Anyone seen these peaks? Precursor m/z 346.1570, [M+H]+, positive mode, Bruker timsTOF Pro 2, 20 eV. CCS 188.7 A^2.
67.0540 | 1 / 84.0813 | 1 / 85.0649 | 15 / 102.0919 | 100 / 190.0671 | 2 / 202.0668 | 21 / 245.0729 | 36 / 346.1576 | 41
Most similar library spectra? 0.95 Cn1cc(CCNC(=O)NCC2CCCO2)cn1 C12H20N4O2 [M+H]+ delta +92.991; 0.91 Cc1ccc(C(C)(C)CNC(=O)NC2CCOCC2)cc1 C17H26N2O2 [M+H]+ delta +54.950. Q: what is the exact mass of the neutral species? 345.1489. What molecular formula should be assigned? C18H20FN3O3. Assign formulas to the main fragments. 245.0729 C13H10FN2O2+; 202.0668 C12H9FNO+; 102.0919 C5H12NO+; 85.0649 C5H9O+. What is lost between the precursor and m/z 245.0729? C5H11NO. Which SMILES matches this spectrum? O=C(NCc1ccc(Oc2ccc(F)cc2)nc1)NCC1CCCO1.
